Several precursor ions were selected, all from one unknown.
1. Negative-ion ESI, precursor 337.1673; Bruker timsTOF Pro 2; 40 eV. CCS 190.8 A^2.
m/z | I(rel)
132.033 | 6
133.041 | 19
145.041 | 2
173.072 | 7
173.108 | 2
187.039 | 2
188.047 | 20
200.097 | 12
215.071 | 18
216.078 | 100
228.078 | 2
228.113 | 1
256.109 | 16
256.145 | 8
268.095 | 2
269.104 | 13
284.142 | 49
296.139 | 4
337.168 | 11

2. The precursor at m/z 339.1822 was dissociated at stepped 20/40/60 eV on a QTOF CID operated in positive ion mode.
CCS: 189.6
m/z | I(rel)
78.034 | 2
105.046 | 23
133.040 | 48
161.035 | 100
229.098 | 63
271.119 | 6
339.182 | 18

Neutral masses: 338.1746 from 337.1673 as [M-H]-, 338.1749 from 339.1822 as [M+H]+.
Formula	C19H22N4O2
Fragments	from the [M-H]- precursor, 284.142 C16H18N3O2-; 256.109 C14H14N3O2-; 216.078 C11H10N3O2-; 215.071 C11H9N3O2-; 133.041 C7H5N2O-
Smiles	N#CCCN(C(=O)c1ccc2c(c1)[nH]c(=O)n2C1CCCC1)C1CC1
